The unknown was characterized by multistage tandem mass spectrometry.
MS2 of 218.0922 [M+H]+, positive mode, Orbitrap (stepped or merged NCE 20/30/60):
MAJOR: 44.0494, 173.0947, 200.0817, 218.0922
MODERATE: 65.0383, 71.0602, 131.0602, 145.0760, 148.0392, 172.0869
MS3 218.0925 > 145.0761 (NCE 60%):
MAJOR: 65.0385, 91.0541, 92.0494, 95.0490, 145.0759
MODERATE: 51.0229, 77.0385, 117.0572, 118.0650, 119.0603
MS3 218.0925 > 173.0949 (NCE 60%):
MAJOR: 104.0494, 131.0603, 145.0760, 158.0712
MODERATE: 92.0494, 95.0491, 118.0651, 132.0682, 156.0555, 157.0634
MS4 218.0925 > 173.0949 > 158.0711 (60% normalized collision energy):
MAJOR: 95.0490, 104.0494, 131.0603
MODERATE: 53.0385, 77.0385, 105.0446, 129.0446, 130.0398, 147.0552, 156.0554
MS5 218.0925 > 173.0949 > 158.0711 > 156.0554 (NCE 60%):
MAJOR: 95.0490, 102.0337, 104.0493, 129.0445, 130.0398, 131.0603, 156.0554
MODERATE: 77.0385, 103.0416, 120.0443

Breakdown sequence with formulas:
C11H12N3O2+ -(CHO2)-> C10H11N3+ -(CH3)-> C9H8N3+ -(H2)-> C9H6N3+
- What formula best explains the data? C11H11N3O2
- Enter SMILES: Cn1cc(Nc2cccc(C(=O)O)c2)cn1
